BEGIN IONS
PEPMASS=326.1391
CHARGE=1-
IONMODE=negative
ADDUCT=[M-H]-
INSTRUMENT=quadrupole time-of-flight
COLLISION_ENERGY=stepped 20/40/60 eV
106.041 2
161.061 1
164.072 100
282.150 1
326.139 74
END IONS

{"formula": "C19H21NO4", "smiles": "COc1cccc(C(=O)NC(CC(=O)O)c2cccc(C)c2)c1C"}
